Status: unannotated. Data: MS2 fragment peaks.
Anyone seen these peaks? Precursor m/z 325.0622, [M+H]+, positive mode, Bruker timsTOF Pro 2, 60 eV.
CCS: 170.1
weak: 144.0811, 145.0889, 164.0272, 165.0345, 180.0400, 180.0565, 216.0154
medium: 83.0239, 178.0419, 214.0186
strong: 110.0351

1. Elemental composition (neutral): C14H14Cl2N4O
2. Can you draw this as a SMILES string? Cc1c(Cl)cc2c(c1Cl)CCCN2C(=O)c1ncn(C)n1
